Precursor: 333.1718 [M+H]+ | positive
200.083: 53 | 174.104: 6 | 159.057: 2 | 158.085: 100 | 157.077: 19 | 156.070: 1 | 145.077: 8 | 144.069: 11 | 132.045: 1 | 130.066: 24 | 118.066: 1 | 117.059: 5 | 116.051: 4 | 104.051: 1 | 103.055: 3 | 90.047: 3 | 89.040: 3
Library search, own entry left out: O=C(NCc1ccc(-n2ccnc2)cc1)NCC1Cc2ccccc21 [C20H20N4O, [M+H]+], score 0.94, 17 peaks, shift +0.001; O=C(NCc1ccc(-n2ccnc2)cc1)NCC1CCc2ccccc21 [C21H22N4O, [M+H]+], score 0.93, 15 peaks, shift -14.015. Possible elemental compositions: C20H20N4O (+2.4 ppm), C10H18F2N10O (+3.6 ppm), C12H24F4N4S (-3.8 ppm); 42 CHNOPSFCl formulas within 10 ppm. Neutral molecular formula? C20H20N4O. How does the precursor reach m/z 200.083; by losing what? C9H11N. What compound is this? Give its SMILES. O=C(NCc1ccc(-n2ccnc2)cc1)NC1Cc2ccccc2C1. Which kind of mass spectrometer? Bruker timsTOF Pro 2. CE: 60 eV. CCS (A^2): 197.6.
